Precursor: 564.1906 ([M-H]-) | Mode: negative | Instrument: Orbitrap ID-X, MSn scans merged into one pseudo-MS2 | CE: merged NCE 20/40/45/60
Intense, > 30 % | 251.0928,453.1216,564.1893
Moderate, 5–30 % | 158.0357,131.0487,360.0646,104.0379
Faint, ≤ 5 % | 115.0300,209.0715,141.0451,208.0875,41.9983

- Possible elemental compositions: C21H39ClF6NO3PS (-0.4 ppm), C20H41ClN3O9PS (-1.9 ppm), C31H28ClN7O2 (-2.5 ppm), C20H39Cl2FN5O6P (-3.6 ppm), C21H28F5N9O2S (-5.0 ppm); 262 CHNOPSFCl formulas within 5 ppm
- Which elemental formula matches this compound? C31H28ClN7O2
- Assign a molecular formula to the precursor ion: C31H27ClN7O2-
- Note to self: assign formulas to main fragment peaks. 453.1216 C25H18ClN6O-; 115.0300 C7H3N2-; 104.0379 C6H4N2-
- Which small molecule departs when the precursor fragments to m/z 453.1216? C6H9NO
- Any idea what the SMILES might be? CN(C)CC=CC(=O)Nc1cccc(C(=O)Nc2cccc(Nc3ncc(Cl)c(-c4c[nH]c5ccccc45)n3)c2)c1
- Exam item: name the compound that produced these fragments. THZ2
